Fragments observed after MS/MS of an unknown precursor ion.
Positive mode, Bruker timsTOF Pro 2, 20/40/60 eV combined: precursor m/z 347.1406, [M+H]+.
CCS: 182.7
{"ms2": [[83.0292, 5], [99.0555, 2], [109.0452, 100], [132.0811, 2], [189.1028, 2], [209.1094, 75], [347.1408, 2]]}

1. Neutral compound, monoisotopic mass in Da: 346.1329
2. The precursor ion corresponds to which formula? C18H20FN2O4+
3. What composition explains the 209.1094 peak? C11H14FN2O+
4. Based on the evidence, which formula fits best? C18H19FN2O4
5. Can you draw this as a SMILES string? CN(Cc1ccc(F)cc1)C(=O)NCCOc1ccc2c(c1)OCO2
6. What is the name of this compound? 3-[2-(1,3-dioxaindan-5-yloxy)ethyl]-1-[(4-fluorophenyl)methyl]-1-methylurea
